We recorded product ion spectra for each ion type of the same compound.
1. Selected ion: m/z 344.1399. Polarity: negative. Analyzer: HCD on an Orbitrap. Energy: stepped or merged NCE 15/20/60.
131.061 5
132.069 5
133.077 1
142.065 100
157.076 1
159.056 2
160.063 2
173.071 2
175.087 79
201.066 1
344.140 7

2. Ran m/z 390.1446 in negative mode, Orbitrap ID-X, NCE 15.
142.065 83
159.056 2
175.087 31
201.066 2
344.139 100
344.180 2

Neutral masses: 345.1472 from 344.1399 as [M-H]-; 345.1464 from 390.1446 as [M+HCOO]-.
- Assigned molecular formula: C21H19N3O2
- Key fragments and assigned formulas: from the [M-H]- precursor, 175.087 C10H11N2O-; 142.065 C10H8N-; 132.069 C8H8N2-; 131.061 C8H7N2-
- Predicted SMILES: CC(=O)N1CCc2cc(NC(=O)Nc3cccc4ccccc34)ccc21
